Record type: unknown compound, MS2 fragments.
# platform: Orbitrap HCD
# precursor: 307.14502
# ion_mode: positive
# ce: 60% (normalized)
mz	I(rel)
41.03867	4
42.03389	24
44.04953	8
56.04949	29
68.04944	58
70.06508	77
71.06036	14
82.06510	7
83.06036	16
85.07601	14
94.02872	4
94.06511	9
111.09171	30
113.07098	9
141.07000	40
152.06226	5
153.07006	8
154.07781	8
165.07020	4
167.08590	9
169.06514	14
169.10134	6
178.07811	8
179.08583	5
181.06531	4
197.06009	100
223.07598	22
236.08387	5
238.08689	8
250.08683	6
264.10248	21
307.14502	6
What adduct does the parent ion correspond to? [M+H]+. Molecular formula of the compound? C19H18N2O2. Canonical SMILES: O=c1cc(N2CCNCC2)oc2c(-c3ccccc3)cccc12.
